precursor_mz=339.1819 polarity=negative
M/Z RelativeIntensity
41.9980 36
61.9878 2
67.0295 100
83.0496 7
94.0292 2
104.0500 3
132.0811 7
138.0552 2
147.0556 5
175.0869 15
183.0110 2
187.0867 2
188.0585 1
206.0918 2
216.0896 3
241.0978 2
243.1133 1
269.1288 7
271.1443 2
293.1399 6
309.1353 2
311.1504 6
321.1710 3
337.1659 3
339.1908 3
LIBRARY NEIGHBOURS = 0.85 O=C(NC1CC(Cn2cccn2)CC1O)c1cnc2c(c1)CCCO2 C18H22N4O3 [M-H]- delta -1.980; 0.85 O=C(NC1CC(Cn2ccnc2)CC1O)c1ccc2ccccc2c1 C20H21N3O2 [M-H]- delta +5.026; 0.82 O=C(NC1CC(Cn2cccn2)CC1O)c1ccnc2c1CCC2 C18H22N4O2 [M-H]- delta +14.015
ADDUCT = [M-H]-
NEUTRAL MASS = 340.1899
CANDIDATE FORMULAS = C19H24N4O2 (-2.2 ppm), C16H30F2O3S (+2.4 ppm), C12H29FN6S2 (+3.7 ppm), C16H33FO2S2 (-4.2 ppm); 20 CHNOPSFCl formulas within 5 ppm
FORMULA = C19H24N4O2
FRAGMENTS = 175.0869 C10H11N2O-, 132.0811 C9H10N-, 83.0496 C5H7O-, 67.0295 C3H3N2-, 41.9980 CNO-
DIAGNOSTIC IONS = 41.9980 = cyanate
SMILES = C1C(Cn2cccn2)CC(O)C1NC(=O)c1ccc(C2CCC2)nc1
INSTRUMENT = Orbitrap ID-X
COLLISION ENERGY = NCE 45%
